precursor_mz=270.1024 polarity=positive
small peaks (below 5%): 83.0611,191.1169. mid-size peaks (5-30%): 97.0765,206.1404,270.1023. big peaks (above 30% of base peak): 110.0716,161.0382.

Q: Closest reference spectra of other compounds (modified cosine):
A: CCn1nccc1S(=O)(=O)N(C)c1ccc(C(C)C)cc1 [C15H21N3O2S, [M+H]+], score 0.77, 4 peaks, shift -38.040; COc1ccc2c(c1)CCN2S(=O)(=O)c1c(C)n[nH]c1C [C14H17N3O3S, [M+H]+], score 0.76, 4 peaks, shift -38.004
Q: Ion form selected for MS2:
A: [M+H]+
Q: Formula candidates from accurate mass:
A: C10H15N5O2S (+1.8 ppm), C8H17FN3O4P (+3.9 ppm), C17H16ClN (-7.4 ppm), C11H16N3O3P (+8.2 ppm); 19 CHNOPSFCl formulas within 10 ppm
Q: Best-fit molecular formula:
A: C10H15N5O2S
Q: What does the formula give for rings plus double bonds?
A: 6
Q: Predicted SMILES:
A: Cc1cnn(C)c1S(=O)(=O)N(C)c1cnn(C)c1
Q: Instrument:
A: Bruker timsTOF Pro 2
Q: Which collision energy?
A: 20 eV
Q: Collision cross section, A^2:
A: 156.0
